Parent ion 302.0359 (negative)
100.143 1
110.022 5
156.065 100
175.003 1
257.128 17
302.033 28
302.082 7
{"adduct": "[M-H]-", "candidate_formulas": "C8H12ClF2N3O5 (-0.6 ppm), C13H15Cl2NO3 (+0.9 ppm), C6H12Cl2FN7O2 (+6.0 ppm); 59 CHNOPSFCl formulas within 10 ppm", "formula": "C13H15Cl2NO3", "fragments": "156.065 C7H10NO3-; 110.022 C5H4NO2-", "smiles": "CC1OCCC1(O)CNC(=O)c1cc(Cl)ccc1Cl", "instrument": "Bruker timsTOF Pro 2", "collision_energy": "20 eV", "ccs": "186.4"}
